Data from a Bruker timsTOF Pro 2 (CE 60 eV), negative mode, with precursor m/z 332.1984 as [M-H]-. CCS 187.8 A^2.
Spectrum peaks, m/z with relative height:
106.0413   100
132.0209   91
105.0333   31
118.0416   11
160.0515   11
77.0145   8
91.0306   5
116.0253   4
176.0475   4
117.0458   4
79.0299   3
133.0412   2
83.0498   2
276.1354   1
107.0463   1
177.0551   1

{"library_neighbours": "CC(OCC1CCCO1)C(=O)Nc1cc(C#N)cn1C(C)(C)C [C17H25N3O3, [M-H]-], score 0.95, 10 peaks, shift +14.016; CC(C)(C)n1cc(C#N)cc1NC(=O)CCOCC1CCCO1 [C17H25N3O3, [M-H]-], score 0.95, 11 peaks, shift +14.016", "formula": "C18H27N3O3", "fragments": "160.0515 C8H6N3O-; 132.0209 C6H2N3O-; 118.0416 C6H4N3-; 106.0413 C5H4N3-; 91.0306 C5H3N2-", "rdbe": "7", "smiles": "CC(OCC1CCCCO1)C(=O)Nc1cc(C#N)cn1C(C)(C)C", "name": "N-(1-tert-butyl-4-cyano-1H-pyrrol-2-yl)-2-[(oxan-2-yl)methoxy]propanamide"}
